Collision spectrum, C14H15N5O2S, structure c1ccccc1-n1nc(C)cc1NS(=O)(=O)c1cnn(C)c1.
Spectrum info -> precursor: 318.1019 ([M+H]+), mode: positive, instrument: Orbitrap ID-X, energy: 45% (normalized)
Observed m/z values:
major (30-100%): 172.0866 [C10H10N3+]
moderate (5-30%): 173.0945 [C10H11N3+], 145.0757 [C9H9N2+], 155.0600, 131.0600, 156.0678, 145.0063 [C4H5N2O2S+]
minor (0-5%): 130.0648, 92.0491, 144.0805
